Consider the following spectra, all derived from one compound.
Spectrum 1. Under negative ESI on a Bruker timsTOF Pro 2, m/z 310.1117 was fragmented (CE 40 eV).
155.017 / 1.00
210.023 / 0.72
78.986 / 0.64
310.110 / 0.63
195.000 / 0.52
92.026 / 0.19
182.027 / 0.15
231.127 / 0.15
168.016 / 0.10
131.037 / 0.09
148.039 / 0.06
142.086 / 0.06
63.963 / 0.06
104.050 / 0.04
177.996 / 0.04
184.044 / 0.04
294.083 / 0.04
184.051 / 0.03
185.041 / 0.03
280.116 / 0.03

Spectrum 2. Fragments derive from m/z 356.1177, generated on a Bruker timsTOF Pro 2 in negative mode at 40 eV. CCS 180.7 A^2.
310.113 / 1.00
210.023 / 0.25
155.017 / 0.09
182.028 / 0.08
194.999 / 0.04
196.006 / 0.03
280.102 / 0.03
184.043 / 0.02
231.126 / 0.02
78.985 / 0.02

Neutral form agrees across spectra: 311.1190 from 310.1117 as [M-H]-; 311.1195 from 356.1177 as [M+HCOO]-.
formula	C15H21NO4S
fragments	from the [M-H]- precursor, 210.023 C9H8NO3S-, 195.000 C8H5NO3S-, 155.017 C7H7O2S-, 92.026 C6H4O-, 78.986 CH3O2S-
smiles	CC1(C(=O)NCc2cccc(S(C)(=O)=O)c2)CCOCC1
name	N-[(3-methanesulfonylphenyl)methyl]-4-methyloxane-4-carboxamide
